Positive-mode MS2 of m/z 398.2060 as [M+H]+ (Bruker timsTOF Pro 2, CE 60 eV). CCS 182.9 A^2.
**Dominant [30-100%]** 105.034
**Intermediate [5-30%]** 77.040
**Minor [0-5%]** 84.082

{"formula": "C20H26F3N3O2", "groups": "amide, tertiary amine, benzene ring, pyrrolidine, trifluoromethyl", "name": "1-benzoyl-2-methyl-N-{[1-(2,2,2-trifluoroethyl)pyrrolidin-3-yl]methyl}pyrrolidine-2-carboxamide", "smiles": "CC1(C(=O)NCC2CCN(CC(F)(F)F)C2)CCCN1C(=O)c1ccccc1"}
